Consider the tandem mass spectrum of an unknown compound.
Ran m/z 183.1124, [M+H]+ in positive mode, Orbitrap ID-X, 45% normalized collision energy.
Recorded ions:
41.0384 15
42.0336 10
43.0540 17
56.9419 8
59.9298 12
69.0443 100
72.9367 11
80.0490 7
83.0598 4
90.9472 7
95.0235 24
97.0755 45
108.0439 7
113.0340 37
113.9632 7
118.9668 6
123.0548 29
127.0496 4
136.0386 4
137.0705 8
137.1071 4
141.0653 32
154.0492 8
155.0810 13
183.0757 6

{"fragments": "141.0653 C6H9N2O2+; 123.0548 C6H7N2O+; 113.0340 C4H5N2O2+; 97.0755 C5H9N2+; 95.0235 C4H3N2O+; 69.0443 C3H5N2+; 43.0540 C3H7+; 41.0384 C3H5+", "formula": "C9H14N2O2", "rdbe": "4", "groups": "carboxylic acid, pyrazole", "smiles": "CCn1cc(C(=O)O)c(C(C)C)n1"}
